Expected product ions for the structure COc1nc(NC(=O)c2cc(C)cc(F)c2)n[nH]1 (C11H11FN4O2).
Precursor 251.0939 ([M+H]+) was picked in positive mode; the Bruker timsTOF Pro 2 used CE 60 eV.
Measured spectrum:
S [30-100%] at m/z 109.045 [C7H6F+], 83.029.
M [5-30%] at m/z 89.039 [C7H5+].
CCS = 154.0
